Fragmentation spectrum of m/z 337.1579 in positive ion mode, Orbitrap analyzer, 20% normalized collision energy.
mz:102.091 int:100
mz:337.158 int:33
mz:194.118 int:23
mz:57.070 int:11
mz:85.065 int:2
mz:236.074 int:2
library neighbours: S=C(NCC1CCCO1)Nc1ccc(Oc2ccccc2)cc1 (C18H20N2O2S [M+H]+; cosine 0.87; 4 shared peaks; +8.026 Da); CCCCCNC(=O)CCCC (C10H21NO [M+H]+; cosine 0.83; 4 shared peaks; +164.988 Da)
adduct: [M+H]+
candidate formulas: C17H24N2O3S (-0.4 ppm), C17H21F5O (-1.9 ppm), C12H25ClN6OS (+2.1 ppm), C17H27ClF2S (+4.8 ppm); 24 CHNOPSFCl formulas within 5 ppm
formula: C17H24N2O3S
smiles: c1cc(OCC2CCCO2)ccc1NC(=S)NC(=O)C(C)(C)C
name: 2,2-dimethyl-N-{[4-(tetrahydrofuran-2-ylmethoxy)phenyl]carbamothioyl}propanamide
